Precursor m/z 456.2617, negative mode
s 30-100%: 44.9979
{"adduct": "[M+HCOO]-", "neutral_mass": "411.2634", "formula": "C23H33N5O2", "name": "N-[(2-METHOXYPHENYL)METHYL]-3-{1-[6-(PROPYLAMINO)PYRIMIDIN-4-YL]PIPERIDIN-4-YL}PROPANAMIDE", "smiles": "CCCNc1cc(N2CCC(CCC(=O)NCc3ccccc3OC)CC2)ncn1", "instrument": "Orbitrap ID-X", "collision_energy": "NCE 60%"}
